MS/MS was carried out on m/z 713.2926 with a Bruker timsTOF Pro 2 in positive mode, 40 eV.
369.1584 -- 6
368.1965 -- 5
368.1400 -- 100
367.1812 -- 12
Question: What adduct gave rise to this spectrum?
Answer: [2M+Na]+
Question: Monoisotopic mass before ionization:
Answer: 345.1511
Question: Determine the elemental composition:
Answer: C18H23N3O2S
Question: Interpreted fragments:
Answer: 368.1400 C18H23N3NaO2S+
